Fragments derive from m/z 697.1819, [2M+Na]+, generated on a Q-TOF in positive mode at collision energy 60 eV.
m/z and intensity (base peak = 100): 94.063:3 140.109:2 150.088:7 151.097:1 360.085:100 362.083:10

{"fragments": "150.088 C7H13NNaO+", "formula": "C14H18F3NO3S", "rdbe": "5", "groups": "amide; sulfone; benzene ring; trifluoromethyl", "smiles": "CC(C)N(C)C(=O)C(C)S(=O)(=O)c1cccc(C(F)(F)F)c1"}
